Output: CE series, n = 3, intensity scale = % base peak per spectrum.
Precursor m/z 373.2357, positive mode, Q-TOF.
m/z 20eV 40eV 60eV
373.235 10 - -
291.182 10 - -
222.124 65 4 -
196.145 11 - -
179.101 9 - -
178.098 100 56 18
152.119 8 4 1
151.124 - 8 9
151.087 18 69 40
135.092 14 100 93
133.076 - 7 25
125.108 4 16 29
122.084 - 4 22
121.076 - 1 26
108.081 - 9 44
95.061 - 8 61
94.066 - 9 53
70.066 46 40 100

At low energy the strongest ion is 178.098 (C9H12N3O+), but at high energy 70.066 (C4H8N+) outgrows it.
How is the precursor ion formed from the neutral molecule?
[M+H]+
Give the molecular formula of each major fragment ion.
291.182 C15H23N4O2+; 222.124 C11H16N3O2+; 196.145 C10H18N3O+; 178.098 C9H12N3O+; 151.087 C8H11N2O+; 135.092 C8H11N2+; 133.076 C8H9N2+; 125.108 C7H13N2+
Formula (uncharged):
C19H28N6O2
Assigned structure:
CC(NC(=O)N1CCCC1c1cnn(C)c1)c1nc(C2CCCCC2)no1
